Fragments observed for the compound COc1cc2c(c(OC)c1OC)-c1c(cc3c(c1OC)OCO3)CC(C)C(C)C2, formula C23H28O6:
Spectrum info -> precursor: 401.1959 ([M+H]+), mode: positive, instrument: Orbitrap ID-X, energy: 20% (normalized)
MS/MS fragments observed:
strong (>30%): 401.196 [C23H29O6+] 300.099 [C17H16O5+] 331.117 [C18H19O6+]
medium (5-30%): 301.107 [C17H17O5+] 386.173 [C22H26O6+] 371.185 [C22H27O5+] 370.177 [C22H26O5+]
weak (<5%): 273.112 [C16H17O4+] 233.118 [C14H17O3+] 315.124 [C18H19O5+]
